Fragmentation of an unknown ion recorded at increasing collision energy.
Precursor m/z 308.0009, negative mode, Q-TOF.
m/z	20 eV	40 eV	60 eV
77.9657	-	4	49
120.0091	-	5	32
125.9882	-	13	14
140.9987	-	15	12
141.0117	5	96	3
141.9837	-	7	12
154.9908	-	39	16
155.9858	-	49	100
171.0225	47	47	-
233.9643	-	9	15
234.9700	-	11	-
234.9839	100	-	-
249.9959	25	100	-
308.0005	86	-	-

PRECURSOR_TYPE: [M-H]-
Which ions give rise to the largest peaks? 249.9959 C8H9ClNO4S-, 234.9839 C8H8ClO4S-, 233.9643 C7H5ClNO4S-, 171.0225 C8H8ClO2-, 154.9908 C7H4ClO2-, 141.0117 C7H6ClO-, 77.9657 NO2S-
Elemental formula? C10H12ClNO6S
Annotation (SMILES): COc1cc(OC)c(S(=O)(=O)NCC(=O)O)cc1Cl
Proper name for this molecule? 2-(5-chloro-2,4-dimethoxybenzenesulfonamido)acetic acid
